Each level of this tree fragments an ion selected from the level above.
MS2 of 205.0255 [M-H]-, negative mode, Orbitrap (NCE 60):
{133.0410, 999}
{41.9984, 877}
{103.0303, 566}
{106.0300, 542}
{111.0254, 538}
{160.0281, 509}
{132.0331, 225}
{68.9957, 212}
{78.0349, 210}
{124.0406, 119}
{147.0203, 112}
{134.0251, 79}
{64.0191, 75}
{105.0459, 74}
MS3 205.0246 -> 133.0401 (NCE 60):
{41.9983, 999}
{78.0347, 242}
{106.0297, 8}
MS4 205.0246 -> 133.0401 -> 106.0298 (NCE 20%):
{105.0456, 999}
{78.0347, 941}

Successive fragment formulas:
C9H5N2O4- -(C2O3)-> C7H5N2O- -(CHN)-> C6H4NO-
Identify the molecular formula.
C9H6N2O4
What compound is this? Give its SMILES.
O=C(O)CN1C(=O)c2ccncc2C1=O
